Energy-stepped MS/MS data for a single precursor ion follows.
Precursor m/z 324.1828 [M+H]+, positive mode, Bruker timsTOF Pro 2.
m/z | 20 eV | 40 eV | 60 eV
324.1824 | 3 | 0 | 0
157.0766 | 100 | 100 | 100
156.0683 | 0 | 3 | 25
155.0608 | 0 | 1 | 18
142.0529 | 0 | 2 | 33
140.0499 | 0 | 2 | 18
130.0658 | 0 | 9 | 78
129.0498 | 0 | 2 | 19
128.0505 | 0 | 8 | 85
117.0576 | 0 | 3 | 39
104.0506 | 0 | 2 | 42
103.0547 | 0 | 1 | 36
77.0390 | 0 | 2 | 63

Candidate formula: C18H21N5O. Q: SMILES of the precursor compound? c1ccc(-n2cc(Cn3nccc3NC3CCCOC3)cn2)cc1. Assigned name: N-(oxan-3-yl)-1-[(1-phenyl-1H-pyrazol-4-yl)methyl]-1H-pyrazol-5-amine.
